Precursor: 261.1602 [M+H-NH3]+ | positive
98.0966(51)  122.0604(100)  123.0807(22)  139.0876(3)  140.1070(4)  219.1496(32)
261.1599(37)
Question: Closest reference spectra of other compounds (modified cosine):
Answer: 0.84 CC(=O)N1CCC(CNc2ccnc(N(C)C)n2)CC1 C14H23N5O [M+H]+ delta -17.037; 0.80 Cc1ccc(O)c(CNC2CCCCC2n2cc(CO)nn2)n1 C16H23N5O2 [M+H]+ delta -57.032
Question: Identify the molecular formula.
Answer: C15H23N3O2
Question: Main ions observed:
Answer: 219.1496 C13H19N2O+, 140.1070 C8H14NO+, 123.0807 C8H11O+, 122.0604 C7H8NO+, 98.0966 C6H12N+
Question: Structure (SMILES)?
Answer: Cc1cc(C)c(C(=O)NC2(CC(N)=O)CCCCC2)[nH]1
Question: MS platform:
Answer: Bruker timsTOF Pro 2
Question: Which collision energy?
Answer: 20 eV
Question: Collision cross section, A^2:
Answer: 159.8
